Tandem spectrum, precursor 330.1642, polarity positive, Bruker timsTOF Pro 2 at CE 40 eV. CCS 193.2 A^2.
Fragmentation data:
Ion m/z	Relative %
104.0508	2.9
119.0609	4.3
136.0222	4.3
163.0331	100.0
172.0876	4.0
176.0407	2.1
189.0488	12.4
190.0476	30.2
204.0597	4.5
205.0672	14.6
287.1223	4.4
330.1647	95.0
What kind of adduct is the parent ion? [M+H]+
Determine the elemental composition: C18H23N3OS
Fragment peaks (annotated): 287.1223 C16H19N2OS+, 204.0597 C10H10N3S+, 189.0488 C10H9N2S+, 163.0331 C8H7N2S+
Inferred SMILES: CC(NC(=O)CCC1CCCC1)c1nc(-c2ccncc2)cs1
